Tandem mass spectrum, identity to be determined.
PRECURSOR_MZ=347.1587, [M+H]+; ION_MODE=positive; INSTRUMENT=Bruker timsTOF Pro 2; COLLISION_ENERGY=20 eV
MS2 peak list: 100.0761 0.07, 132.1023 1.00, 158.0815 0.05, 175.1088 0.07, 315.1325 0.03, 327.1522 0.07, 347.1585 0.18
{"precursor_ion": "C16H22F3N2O3+", "fragments": "327.1522 C16H21F2N2O3+; 175.1088 C7H15N2O3+; 158.0815 C7H12NO3+; 132.1023 C6H14NO2+; 100.0761 C5H10NO+", "diagnostic_ions": "100.0761 = methylene-morpholinium", "formula": "C16H21F3N2O3", "smiles": "FC(F)(F)c1ccccc1C(C)NC(=O)N1CCOC(COC)C1"}
